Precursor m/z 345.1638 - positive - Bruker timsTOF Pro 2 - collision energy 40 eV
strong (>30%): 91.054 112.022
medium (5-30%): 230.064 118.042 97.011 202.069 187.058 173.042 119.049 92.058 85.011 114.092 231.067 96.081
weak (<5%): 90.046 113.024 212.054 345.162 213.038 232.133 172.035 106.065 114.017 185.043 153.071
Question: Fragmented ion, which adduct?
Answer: [M+H]+
Question: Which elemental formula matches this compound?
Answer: C19H24N2O2S
Question: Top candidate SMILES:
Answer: O=C(NCc1ccsc1)c1ccc(CN2CCC(CO)CC2)cc1
